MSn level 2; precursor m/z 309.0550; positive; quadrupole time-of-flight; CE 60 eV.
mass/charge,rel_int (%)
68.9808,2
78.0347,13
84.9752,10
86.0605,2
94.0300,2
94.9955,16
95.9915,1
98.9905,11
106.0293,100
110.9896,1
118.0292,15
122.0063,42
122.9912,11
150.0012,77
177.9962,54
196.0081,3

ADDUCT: [M+H]+
NEUTRAL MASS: 308.0467
PRECURSOR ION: C13H13N2O5S+
FRAGMENTS: 177.9962 C8H4NO2S+; 150.0012 C7H4NOS+; 122.0063 C6H4NS+; 106.0293 C6H4NO+; 78.0347 C5H4N+
FORMULA: C13H12N2O5S
RDBE: 9
GROUPS: carboxylic acid; amide; morpholine; furan; thiazole
SMILES: C1(C(=O)O)CN(C(=O)c2csc(-c3ccoc3)n2)CCO1
